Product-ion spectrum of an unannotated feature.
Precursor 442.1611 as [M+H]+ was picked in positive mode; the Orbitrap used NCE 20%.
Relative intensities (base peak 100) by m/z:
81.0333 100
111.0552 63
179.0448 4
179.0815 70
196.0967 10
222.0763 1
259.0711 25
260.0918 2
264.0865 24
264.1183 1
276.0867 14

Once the [M+H]+ adduct is accounted for, M = 442.1611 - 1.0073 = 441.1538 Da.
Considering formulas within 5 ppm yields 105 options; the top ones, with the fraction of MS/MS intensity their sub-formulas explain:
C22H23N3O7 +0.5 ppm, 100%
C13H25F2N9O2S2 -0.6 ppm, 100%
C20H25F2N3O4S +1.0 ppm, 100%
C15H23N9O5S -1.0 ppm, 100%
C12H21F2N9O7 +1.4 ppm, 100%
Equal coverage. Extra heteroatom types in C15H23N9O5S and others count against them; C22H23N3O7 stands (+0.5 ppm, RDBE 13).
Interpretation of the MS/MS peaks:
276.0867 C14H14NO5+, loss of C8H10N2O2
264.0865 C13H14NO5+, loss of C9H10N2O2
259.0711 C13H11N2O4+, loss of C9H13NO3
196.0967 C10H14NO3+, loss of C12H10N2O4
179.0815 C9H11N2O2+, loss of C13H13NO5
179.0448 C8H7N2O3+, loss of C14H17NO4
111.0552 C5H7N2O+, loss of C17H17NO6
81.0333 C5H5O+, loss of C17H19N3O6
The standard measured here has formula C22H23N3O7 and structure COc1cc(NC(=O)C2C3C=CC4(CN(c5cc(C)on5)C(=O)C24)O3)cc(OC)c1OC.
Stereochemical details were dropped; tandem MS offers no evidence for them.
